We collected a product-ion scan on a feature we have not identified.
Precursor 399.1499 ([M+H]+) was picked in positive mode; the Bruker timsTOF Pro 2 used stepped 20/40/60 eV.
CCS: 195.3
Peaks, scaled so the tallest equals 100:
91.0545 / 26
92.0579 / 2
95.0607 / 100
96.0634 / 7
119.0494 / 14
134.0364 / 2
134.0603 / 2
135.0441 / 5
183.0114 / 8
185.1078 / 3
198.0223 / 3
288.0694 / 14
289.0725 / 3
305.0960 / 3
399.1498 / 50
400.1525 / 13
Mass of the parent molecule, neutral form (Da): 398.1413
Elemental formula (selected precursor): C20H23N4O3S+
Top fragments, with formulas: 119.0494 C8H7O+; 95.0607 C5H7N2+; 91.0545 C7H7+
Write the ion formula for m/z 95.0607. C5H7N2+
Mass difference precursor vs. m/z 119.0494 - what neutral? C12H16N4O2S
Anything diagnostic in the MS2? 91.0545 = benzyl/tropylium
MolecularFormula: C20H22N4O3S
Substructures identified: amide, sulfonamide, benzene ring, imidazole
Canonical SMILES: Cc1ccc(S(=O)(=O)NCc2ccccc2)cc1C(=O)NC(C)c1ncc[nH]1
Identified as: 5-(benzylsulfamoyl)-N-[1-(1H-imidazol-2-yl)ethyl]-2-methylbenzamide
